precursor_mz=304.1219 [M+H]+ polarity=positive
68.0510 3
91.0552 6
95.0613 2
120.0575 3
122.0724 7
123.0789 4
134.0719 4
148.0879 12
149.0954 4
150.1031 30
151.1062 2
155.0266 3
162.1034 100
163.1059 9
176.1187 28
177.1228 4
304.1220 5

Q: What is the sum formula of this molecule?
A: C16H18ClN3O
Q: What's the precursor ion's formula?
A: C16H19ClN3O+
Q: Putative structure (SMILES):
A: C1CC1c1nc(C2CC2)nn1CCOc1ccccc1Cl
Q: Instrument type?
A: Bruker timsTOF Pro 2
Q: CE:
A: 40 eV
Q: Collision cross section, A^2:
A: 169.3
